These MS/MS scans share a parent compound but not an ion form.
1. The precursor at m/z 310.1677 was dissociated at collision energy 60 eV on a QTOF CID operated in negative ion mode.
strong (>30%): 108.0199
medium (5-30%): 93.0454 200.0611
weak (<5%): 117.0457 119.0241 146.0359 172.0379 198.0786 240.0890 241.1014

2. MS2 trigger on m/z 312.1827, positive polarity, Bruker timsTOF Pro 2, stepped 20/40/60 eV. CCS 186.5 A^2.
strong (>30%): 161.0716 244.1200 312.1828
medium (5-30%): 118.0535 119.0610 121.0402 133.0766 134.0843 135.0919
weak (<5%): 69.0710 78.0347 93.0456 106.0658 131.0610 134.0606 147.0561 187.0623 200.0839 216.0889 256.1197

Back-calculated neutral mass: 311.1750 from 310.1677 as [M-H]-, 311.1754 from 312.1827 as [M+H]+.
FORMULA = C17H21N5O
FRAGMENTS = from the [M-H]- precursor, 198.0786 C10H8N5-, 117.0457 C7H5N2-, 108.0199 C4H2N3O-, 93.0454 C5H5N2-
SMILES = CC(C1CC1)n1cc(NC(=O)c2ccc(NC3CC3)nc2)cn1
